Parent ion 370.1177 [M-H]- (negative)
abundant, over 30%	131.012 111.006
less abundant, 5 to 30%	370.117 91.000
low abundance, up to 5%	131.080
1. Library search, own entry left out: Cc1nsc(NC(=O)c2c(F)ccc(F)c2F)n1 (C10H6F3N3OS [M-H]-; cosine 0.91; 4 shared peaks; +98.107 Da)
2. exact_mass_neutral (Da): 371.1245
3. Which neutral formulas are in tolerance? C20H16F3N3O (+1.2 ppm), C13H27FN3O2PS2 (-4.5 ppm), C8H22ClF3N7O2P (+9.8 ppm); 98 CHNOPSFCl formulas within 10 ppm
4. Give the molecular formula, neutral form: C20H16F3N3O
5. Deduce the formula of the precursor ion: C20H15F3N3O-
6. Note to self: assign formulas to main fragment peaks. 131.012 C6H2F3-; 111.006 C6HF2-
7. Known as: N-(3-cyclopropyl-4-methyl-1-phenyl-1H-pyrazol-5-yl)-2,4,6-trifluorobenzamide
8. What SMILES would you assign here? Cc1c(C2CC2)nn(-c2ccccc2)c1NC(=O)c1c(F)cc(F)cc1F
9. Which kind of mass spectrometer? Bruker timsTOF Pro 2
10. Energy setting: stepped 20/40/60 eV
11. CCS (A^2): 187.0
